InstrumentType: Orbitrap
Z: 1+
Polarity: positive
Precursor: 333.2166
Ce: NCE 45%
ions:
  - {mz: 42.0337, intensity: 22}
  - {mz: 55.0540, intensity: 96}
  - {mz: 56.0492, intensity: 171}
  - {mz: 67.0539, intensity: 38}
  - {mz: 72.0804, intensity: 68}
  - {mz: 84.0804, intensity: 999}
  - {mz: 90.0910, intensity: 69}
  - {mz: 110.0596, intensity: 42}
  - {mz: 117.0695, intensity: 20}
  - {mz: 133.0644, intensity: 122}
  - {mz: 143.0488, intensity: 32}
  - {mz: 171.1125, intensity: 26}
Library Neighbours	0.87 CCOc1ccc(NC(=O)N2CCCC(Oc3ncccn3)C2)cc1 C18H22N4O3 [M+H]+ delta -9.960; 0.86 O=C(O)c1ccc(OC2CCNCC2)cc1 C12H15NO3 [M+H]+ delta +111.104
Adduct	[M+H]+
Neutral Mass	332.2100
Candidate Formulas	C14H28F4N2O2 (+1.9 ppm), C19H28N2O3 (-2.0 ppm), C12H25FN8O2 (+2.6 ppm), C19H31ClF2 (+3.3 ppm), C12H28N8OS (-4.1 ppm); 9 CHNOPSFCl formulas within 5 ppm
Formula	C19H28N2O3
Fragments	133.0644 C9H9O+, 110.0596 C6H8NO+, 90.0910 C4H12NO+, 84.0804 C5H10N+, 72.0804 C4H10N+, 67.0539 C5H7+, 56.0492 C3H6N+, 55.0540 C4H7+
Diagnostic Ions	84.0804 = tetrahydropyridinium (piperidine type)
Smiles	CN(CCCO)C1CCN(C(=O)C2(O)Cc3ccccc3C2)CC1
